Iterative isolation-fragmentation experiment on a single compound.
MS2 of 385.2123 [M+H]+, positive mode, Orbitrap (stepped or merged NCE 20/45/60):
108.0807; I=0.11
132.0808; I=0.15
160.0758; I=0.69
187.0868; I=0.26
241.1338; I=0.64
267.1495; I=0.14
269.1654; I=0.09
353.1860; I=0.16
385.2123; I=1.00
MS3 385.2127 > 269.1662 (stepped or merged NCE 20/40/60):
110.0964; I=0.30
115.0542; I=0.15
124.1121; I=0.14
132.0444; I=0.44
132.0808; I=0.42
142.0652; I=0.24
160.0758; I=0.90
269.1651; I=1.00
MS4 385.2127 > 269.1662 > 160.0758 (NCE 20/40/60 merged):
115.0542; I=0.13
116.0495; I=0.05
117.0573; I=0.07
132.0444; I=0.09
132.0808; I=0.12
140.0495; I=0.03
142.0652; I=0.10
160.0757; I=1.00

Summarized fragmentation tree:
C22H29N2O4+ -(C5H8O3)-> C17H21N2O+ -(C7H11N)-> C10H10NO+
1. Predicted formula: C22H28N2O4
2. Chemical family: Indolizidines
3. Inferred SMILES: C(=COC)(C(=O)OC)C1CC2N(CCC23C(=O)Nc2ccccc23)CC1CC
